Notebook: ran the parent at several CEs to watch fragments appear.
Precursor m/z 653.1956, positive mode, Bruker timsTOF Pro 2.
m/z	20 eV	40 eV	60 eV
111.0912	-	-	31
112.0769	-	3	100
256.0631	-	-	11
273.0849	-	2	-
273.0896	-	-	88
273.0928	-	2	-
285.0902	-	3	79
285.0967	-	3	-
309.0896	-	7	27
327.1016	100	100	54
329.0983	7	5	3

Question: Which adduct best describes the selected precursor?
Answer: [2M+H]+
Question: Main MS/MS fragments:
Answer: 285.0902 C12H17N2O4S+; 273.0896 C11H17N2O4S+; 256.0631 C11H14NO4S+; 112.0769 C6H10NO+; 111.0912 C6H11N2+
Question: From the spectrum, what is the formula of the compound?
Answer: C14H18N2O5S
Question: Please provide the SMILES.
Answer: CN1CCN(S(=O)(=O)c2ccc(CC(=O)O)cc2)CCC1=O
